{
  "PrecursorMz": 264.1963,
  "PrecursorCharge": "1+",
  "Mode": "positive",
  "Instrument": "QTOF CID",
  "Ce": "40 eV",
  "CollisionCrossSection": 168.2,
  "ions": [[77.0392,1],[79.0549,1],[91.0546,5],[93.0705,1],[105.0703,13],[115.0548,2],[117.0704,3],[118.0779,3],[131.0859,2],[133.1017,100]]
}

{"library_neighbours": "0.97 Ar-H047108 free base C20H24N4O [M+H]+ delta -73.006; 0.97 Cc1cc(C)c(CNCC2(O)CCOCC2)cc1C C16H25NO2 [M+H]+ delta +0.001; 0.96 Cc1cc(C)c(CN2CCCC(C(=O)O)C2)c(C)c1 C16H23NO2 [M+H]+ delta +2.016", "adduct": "[M+H]+", "candidate_formulas": "C9H25N7S (-0.7 ppm), C16H25NO2 (+1.9 ppm), C13H26FNO3 (-2.5 ppm), C9H22FN7O (+7.7 ppm); 5 CHNOPSFCl formulas within 10 ppm", "formula": "C16H25NO2", "smiles": "Cc1cc(C)c(CNCC2(O)CCOCC2)c(C)c1"}
